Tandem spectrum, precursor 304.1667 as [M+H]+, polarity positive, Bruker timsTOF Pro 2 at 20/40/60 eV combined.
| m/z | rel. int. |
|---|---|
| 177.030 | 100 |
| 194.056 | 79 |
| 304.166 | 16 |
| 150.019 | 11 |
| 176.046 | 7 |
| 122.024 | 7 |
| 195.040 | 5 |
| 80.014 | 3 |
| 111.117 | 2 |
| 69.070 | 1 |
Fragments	194.056 C8H8N3O3+; 177.030 C8H5N2O3+; 176.046 C8H6N3O2+
Formula	C16H21N3O3
Smiles	Cc1oc2nc[nH]c(=O)c2c1C(=O)NC1CCCCCCC1
